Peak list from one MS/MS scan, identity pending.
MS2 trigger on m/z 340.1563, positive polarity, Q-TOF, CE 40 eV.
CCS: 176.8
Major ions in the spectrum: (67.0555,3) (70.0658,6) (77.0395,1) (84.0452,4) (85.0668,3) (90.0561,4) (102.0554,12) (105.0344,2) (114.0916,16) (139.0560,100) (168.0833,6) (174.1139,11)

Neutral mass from [M+H]+: 340.1563 - 1.0073 = 339.1490 Da.
Accurate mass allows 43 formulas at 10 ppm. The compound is C17H22FNO5 (+2.4 ppm, 7 rings plus double bonds).
Formulas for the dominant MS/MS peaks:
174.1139 C8H16NO3+, loss of C9H7FO2
168.0833 C9H11FNO+, loss of C8H12O4
139.0560 C8H8FO+, loss of C9H15NO4
114.0916 C6H12NO+, loss of C11H11FO4
102.0554 C4H8NO2+, loss of C13H15FO3
90.0561 C3H8NO2+, loss of C14H15FO3
84.0452 C4H6NO+, loss of C13H17FO4
70.0658 C4H8N+, loss of C13H15FO5
Assigned: 3-[2-(3-fluoro-4-methoxyphenyl)-N-(oxan-4-yl)acetamido]propanoic acid / C17H22FNO5 / COc1ccc(CC(=O)N(CCC(=O)O)C2CCOCC2)cc1F
